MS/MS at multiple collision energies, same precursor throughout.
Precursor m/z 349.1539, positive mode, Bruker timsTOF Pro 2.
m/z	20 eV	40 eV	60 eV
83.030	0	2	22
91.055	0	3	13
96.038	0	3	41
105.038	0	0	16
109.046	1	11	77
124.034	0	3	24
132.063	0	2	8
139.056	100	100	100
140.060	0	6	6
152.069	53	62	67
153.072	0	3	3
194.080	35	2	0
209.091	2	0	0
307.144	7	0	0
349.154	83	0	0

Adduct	[M+H]+
Formula	C16H20F4N2O2
Smiles	COc1cccc(CNC2CCC(C(F)(F)F)N(C(C)=O)C2)c1F
